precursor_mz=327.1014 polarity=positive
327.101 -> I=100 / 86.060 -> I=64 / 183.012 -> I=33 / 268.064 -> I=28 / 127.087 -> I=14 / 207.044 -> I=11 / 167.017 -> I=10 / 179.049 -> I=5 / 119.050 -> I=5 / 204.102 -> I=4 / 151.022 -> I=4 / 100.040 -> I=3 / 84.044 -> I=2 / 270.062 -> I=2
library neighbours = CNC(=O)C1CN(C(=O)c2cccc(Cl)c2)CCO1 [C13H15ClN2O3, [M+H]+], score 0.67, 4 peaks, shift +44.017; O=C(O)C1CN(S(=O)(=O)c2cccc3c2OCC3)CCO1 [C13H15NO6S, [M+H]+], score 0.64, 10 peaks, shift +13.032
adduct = [M+H]+
candidate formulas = C14H15F5O3 (0.0 ppm), C14H18N2O5S (+1.5 ppm), C18H10N6O (+7.7 ppm), C12H17F3N2O3S (+9.0 ppm); 75 CHNOPSFCl formulas within 10 ppm
formula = C14H18N2O5S
fragments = 268.064 C12H14NO4S+, 183.012 C8H7O3S+, 86.060 C4H8NO+
smiles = CNC(=O)C1CN(S(=O)(=O)c2cccc3c2OCC3)CCO1
instrument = Bruker timsTOF Pro 2
collision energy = 20 eV
ccs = 167.2
